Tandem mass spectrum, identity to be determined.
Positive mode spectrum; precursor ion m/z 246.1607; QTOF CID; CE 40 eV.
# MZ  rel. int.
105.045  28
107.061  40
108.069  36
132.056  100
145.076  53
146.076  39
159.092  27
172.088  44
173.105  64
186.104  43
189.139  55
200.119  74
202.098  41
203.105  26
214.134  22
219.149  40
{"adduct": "[M+H]+", "precursor_ion": "C14H20N3O+", "fragments": "200.119 C12H14N3+; 189.139 C12H17N2+; 172.088 C10H10N3+; 145.076 C9H9N2+; 132.056 C7H6N3+", "formula": "C14H19N3O", "rdbe": "7", "groups": "alcohol, aniline nitrogen, nitrile, pyridine, pyrrolidine", "smiles": "CC(C)C1(CO)CCN(c2cnccc2C#N)C1", "name": "3-[3-(hydroxymethyl)-3-(propan-2-yl)pyrrolidin-1-yl]pyridine-4-carbonitrile"}
